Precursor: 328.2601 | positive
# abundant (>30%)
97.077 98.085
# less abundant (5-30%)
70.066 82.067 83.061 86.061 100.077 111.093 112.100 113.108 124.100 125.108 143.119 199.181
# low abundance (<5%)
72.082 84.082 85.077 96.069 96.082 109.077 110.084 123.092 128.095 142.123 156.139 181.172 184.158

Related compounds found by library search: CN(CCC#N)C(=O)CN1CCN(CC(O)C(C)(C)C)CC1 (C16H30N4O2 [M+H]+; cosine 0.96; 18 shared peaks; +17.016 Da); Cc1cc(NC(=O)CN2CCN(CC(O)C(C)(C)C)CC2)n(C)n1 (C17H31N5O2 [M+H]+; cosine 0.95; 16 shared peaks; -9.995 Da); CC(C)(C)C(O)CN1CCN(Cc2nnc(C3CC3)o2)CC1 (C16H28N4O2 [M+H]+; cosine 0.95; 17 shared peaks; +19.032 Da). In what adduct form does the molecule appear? [M+H]+. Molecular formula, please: C17H33N3O3. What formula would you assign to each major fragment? 199.181 C11H23N2O+; 143.119 C7H15N2O+; 124.100 C7H12N2+; 111.093 C6H11N2+; 100.077 C5H10NO+; 98.085 C5H10N2+; 97.077 C5H9N2+; 83.061 C4H7N2+. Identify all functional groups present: amide, alcohol, tertiary amine, piperazine. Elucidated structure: CC(C)(C)C(O)CN1CCN(CC(=O)NC2CCOCC2)CC1. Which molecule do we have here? 2-[4-(2-hydroxy-3,3-dimethylbutyl)piperazin-1-yl]-N-(oxan-4-yl)acetamide. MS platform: Bruker timsTOF Pro 2. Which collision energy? 60 eV. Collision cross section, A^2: 188.1.
